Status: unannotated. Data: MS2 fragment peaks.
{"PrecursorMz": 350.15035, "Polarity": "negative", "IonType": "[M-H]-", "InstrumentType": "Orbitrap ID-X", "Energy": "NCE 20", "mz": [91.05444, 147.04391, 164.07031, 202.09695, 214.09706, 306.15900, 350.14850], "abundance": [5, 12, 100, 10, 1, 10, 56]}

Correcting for [M-H]-, the parent compound comes out at 350.15035 + 1.0073 = 351.1576 Da.
Entry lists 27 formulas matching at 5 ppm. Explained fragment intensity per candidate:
C16H25F3NO2P +0.4 ppm, 100%
C10H19F2N9O3 -0.8 ppm, 100%
C14H22N7O2P +1.0 ppm, 100%
C20H21N3O3 -1.9 ppm, 100%
C13H18FN9O2 +2.5 ppm, 93%
Tied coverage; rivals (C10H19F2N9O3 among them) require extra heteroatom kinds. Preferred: C20H21N3O3, -1.9 ppm, RDBE 12.
Assign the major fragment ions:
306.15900 C19H20N3O-, loss of carbon dioxide (CO2)
202.09695 C11H12N3O-, loss of C9H8O2
164.07031 C9H10NO2-, loss of C11H10N2O
91.05444 C7H7-, loss of C13H13N3O3
Portions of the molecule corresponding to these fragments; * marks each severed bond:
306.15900 *C(Cc1ccccc1)NC(=O)CCc1ccc2c(c1)ncn2C
202.09695 *NC(=O)CCc1ccc2c(c1)ncn2C
164.07031 *NC(Cc1ccccc1)C(=O)O
91.05444 *Cc1ccccc1
The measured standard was (S)-2-(3-(1-methyl-1H-benzo(d)imidazol-5-yl)propanamido)-3-phenylpropanoic acid (C20H21N3O3), SMILES Cn1cnc2cc(CCC(=O)NC(Cc3ccccc3)C(=O)O)ccc21.
